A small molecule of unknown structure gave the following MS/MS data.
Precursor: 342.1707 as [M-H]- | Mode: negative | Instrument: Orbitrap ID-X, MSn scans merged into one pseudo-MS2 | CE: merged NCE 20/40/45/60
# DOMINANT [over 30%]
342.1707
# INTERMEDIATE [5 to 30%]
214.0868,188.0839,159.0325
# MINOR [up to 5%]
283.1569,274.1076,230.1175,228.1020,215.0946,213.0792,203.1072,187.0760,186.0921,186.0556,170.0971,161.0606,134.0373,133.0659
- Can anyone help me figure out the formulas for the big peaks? 215.0946 C13H13NO2-; 214.0868 C13H12NO2-; 188.0839 C12H12O2-; 159.0325 C9H5NO2-
- From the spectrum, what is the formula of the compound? C20H25NO4
- Determine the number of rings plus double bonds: 9
- Detected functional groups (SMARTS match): carboxylic acid, methoxy, nitrile, benzene ring
- Substance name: Cilomilast
- Molecular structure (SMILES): COc1ccc(C2(C#N)CCC(C(=O)O)CC2)cc1OC1CCCC1
